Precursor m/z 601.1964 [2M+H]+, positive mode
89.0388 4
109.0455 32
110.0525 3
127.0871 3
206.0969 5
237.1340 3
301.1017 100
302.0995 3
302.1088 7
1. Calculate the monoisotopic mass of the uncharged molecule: 300.0944
2. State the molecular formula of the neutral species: C13H17FN2O3S
3. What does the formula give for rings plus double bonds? 6
4. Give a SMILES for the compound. CN1CC(NS(=O)(=O)Cc2cccc(F)c2)CCC1=O
5. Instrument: Bruker timsTOF Pro 2
6. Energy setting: stepped 20/40/60 eV
7. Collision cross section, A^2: 219.8
